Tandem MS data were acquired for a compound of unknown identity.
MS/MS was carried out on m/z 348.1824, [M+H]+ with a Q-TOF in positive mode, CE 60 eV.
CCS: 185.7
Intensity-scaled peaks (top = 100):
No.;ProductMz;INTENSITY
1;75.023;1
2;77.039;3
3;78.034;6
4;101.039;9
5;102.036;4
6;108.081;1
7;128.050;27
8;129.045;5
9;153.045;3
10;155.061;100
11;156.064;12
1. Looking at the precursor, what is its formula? C20H22N5O+
2. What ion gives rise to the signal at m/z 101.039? C8H5+
3. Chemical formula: C20H21N5O
4. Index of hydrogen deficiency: 13
5. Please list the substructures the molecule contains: tertiary amine, nitrile, pyridine, pyrrolidine
6. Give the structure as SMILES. Cc1nnc(C23CCCC2CN(Cc2cn4ccccc4c2C#N)C3)o1
